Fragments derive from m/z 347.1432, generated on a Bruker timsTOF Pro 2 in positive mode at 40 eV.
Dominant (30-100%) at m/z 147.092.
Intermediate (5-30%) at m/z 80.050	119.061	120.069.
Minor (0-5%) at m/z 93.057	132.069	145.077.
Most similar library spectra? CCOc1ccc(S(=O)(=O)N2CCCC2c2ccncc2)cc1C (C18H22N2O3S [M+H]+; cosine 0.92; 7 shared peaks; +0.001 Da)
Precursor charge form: [M+H]+
Formula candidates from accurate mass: C18H22N2O3S (+2.3 ppm), C16H24FO5P (+4.0 ppm), C15H26ClF3OS (+4.1 ppm), C12H22ClF3N4O2 (-7.0 ppm); 78 CHNOPSFCl formulas within 10 ppm
Deduce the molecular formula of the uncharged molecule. C18H22N2O3S
What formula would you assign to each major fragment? 147.092 C9H11N2+, 145.077 C9H9N2+, 120.069 C7H8N2+, 119.061 C7H7N2+, 93.057 C6H7N+, 80.050 C5H6N+
Deduced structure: c1cnccc1C1CCCN1S(=O)(=O)c1ccc(OCCC)cc1
